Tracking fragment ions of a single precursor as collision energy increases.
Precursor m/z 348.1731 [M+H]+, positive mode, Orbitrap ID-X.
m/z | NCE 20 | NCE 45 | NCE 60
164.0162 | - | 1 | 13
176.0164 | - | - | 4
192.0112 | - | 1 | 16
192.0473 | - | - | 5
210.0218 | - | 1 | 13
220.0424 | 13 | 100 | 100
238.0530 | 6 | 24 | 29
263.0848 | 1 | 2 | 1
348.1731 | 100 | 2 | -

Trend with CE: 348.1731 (C18H26N3O2S+) dominant early, 220.0424 (C11H10NO2S+) dominant late.
Q: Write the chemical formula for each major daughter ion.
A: 220.0424 C11H10NO2S+, 192.0112 C9H6NO2S+, 164.0162 C8H6NOS+
Q: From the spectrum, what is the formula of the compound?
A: C18H25N3O2S
Q: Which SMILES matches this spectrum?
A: CCn1ccc2sc(C)c(C(=O)N3CCN(C(C)C)CC3)c2c1=O
Q: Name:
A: 5-ETHYL-2-METHYL-3-[4-(PROPAN-2-YL)PIPERAZINE-1-CARBONYL]-4H,5H-THIENO[3,2-C]PYRIDIN-4-ONE
